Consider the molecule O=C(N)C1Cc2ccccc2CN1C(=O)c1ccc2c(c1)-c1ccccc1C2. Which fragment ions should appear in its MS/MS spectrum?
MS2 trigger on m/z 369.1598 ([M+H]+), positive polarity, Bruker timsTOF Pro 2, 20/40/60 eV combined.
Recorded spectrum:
**DOMINANT (> 30 %)** 193.066 [C14H9O+],165.071 [C13H9+]
**INTERMEDIATE (5–30 %)** 352.133 [C24H18NO2+],324.140 [C23H18NO+]
Ion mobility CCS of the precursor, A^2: 280.7
